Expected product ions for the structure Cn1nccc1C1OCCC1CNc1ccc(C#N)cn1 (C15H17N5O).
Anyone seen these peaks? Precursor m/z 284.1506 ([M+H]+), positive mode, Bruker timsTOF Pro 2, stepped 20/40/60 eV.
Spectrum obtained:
	103.029|21 C6H3N2+
	105.046|6 C6H5N2+
	121.077|6 C7H9N2+
	122.084|8 C7H10N2+
	123.092|8 C7H11N2+
	132.056|53 C7H6N3+
	153.103|100 C8H13N2O+
	165.103|9 C9H13N2O+
CCS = 167.8
